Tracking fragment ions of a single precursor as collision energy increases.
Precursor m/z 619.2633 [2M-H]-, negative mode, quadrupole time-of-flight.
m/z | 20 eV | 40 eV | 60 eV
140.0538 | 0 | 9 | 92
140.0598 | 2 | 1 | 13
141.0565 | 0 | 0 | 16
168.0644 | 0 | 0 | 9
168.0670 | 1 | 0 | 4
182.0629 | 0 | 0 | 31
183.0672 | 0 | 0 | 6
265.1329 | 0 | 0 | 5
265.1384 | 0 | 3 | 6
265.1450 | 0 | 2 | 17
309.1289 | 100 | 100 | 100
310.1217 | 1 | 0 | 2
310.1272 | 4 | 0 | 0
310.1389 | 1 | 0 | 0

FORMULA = C15H22N2O3S
SMILES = CC(C)(C)c1ncc(C(=O)NC2(C(=O)O)CCCCC2)s1
